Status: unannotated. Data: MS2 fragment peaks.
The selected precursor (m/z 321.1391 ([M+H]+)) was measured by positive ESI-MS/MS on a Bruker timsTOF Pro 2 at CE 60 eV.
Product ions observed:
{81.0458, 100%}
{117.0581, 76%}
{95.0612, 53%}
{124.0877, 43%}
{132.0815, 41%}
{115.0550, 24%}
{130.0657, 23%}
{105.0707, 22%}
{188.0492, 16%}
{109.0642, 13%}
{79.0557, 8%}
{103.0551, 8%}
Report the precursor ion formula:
C15H21N4O2S+
Give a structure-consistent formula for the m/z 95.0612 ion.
C5H7N2+
Empirical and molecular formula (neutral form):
C15H20N4O2S
What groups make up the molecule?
sulfonamide; benzene ring; pyrazole
Structure, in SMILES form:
c1cccc2c1CN(S(=O)(=O)N(C)CCn1cccn1)CC2
